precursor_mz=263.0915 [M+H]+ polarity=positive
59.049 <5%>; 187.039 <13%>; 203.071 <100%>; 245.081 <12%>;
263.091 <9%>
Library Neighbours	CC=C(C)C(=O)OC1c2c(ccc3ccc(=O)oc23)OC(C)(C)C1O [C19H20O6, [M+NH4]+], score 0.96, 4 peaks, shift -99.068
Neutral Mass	262.0841
Formula	C14H14O5
Fragments	245.081 C14H13O4+, 203.071 C12H11O3+, 187.039 C11H7O3+
Np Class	Shikimates and Phenylpropanoids > Coumarins > Pyranocoumarins
Groups	alcohol; benzene ring
Name	Khellactone
Smiles	C1(C)(C)Oc2ccc3ccc(=O)oc3c2C(O)C1O
Reported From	Peucedanum japonicum, Ammi visnaga, Seseli osseum, Seseli lehmannianum and 2 more
Instrument	Orbitrap ID-X
Collision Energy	20% (normalized)
